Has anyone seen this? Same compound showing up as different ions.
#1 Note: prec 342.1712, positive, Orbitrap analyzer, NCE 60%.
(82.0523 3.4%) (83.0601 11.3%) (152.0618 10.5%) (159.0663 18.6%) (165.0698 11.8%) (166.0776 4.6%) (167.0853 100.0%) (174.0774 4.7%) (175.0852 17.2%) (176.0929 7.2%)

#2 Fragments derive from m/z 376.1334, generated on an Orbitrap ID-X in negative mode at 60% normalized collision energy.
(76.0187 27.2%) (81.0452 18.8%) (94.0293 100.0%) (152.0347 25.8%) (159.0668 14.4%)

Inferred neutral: 341.1639 from 342.1712 as [M+H]+; 341.1640 from 376.1334 as [M+Cl]-
Provide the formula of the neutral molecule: C21H19N5. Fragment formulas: from the [M+Cl]- precursor, 81.0452 C4H5N2-. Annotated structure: Cc1nccn1-c1cc(NC(c2ccccc2)c2ccccc2)ncn1. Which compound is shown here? N-(diphenylmethyl)-6-(2-methyl-1H-imidazol-1-yl)pyrimidin-4-amine.
